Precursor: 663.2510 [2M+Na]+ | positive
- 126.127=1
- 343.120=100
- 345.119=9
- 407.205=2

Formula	C15H20N4O2S
Precursor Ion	C30H40N8NaO4S2+
Fragments	343.120 C15H20N4NaO2S+
Smiles	COCc1nc(C(=O)N2CCCCC2Cn2cccn2)cs1
Instrument	Bruker timsTOF Pro 2
Collision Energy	60 eV
Ccs	254.1
